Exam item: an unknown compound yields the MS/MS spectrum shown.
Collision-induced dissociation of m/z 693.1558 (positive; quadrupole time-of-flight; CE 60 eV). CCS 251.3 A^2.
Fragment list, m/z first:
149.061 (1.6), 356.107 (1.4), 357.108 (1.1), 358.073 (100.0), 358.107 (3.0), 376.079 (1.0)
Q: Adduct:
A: [2M+Na]+
Q: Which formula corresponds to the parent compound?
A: C16H17NO5S
Q: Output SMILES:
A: COc1ccc(S(=O)(=O)NCc2cccc3c2OCCO3)cc1
